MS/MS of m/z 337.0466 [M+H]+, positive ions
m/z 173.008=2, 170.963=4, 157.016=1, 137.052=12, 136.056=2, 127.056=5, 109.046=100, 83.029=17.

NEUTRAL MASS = 336.0392
FORMULA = C12H11F3N2O4S
FRAGMENTS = 137.052 C4H7F2N2O+
SMILES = Cc1cc(S(=O)(=O)Nc2c(OC(F)F)noc2C)ccc1F
INSTRUMENT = Bruker timsTOF Pro 2
COLLISION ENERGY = 40 eV
CCS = 166.9
